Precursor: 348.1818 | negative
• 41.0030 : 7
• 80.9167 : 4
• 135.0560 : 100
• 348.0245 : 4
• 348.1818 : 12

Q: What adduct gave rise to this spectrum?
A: [M-H]-
Q: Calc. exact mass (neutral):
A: 349.1903
Q: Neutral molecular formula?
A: C20H23N5O
Q: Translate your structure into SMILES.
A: c1ccc2[nH]c(N3CCC(COc4ccc(C5CC5)nn4)CC3)nc2c1
Q: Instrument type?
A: Orbitrap ID-X
Q: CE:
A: NCE 20/60 merged
